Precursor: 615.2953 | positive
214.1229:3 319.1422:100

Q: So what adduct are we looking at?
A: [2M+Na]+
Q: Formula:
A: C18H20N2O2
Q: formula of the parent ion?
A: C36H40N4NaO4+
Q: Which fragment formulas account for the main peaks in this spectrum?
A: 319.1422 C18H20N2NaO2+; 214.1229 C14H16NO+
Q: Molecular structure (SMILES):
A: Cc1cc(C(=O)N2CC(c3ccccc3)C3CCCC32)no1
Q: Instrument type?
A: Bruker timsTOF Pro 2
Q: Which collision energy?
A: 40 eV
Q: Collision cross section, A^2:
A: 261.6
